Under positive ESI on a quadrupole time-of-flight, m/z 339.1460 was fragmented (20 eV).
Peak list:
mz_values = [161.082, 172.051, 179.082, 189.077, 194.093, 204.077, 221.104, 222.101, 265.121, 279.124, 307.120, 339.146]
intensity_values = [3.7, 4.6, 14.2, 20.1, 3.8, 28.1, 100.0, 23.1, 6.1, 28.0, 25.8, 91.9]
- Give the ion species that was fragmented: [M+H]+
- From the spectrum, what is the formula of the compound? C18H18N4O3
- Substructure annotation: methoxy, aniline nitrogen, carbamate, benzene ring
- SMILES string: COC(=O)Nc1cccc(NCc2noc(Cc3ccccc3)n2)c1
